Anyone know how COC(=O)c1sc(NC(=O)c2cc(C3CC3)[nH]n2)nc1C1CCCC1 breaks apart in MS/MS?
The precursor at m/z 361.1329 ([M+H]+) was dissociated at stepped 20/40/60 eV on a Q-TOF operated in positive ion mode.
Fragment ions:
[77.039,25] [135.056,96] [C7H7N2O+] [227.085,34] [C10H15N2O2S+] [229.082,3] [343.123,5] [C17H19N4O2S+] [361.134,100] [C17H21N4O3S+]
CCS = 190.6
